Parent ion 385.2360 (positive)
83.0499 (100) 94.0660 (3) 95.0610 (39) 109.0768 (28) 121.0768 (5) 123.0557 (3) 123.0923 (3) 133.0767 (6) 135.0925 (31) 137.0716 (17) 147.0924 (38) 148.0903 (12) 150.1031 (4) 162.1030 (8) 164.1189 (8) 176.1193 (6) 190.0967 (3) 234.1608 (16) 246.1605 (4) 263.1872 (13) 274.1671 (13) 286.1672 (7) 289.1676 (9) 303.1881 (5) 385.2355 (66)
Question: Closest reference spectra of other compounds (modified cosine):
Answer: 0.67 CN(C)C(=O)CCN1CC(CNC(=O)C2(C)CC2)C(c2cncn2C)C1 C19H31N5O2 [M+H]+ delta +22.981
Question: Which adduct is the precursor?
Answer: [M+H]+
Question: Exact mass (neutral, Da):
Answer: 384.2274
Question: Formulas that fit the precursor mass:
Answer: C18H33N4O3P (-0.8 ppm), C20H28N6O2 (+3.5 ppm), C15H28F4N6O (+6.9 ppm); 54 CHNOPSFCl formulas within 10 ppm
Question: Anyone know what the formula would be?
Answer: C20H28N6O2
Question: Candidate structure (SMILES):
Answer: Cc1cnn(CC(=O)N2CC(CNC(=O)C3(C)CC3)C(c3cncn3C)C2)c1
Question: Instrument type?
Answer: Bruker timsTOF Pro 2
Question: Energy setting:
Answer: 40 eV
Question: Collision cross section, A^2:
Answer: 195.2
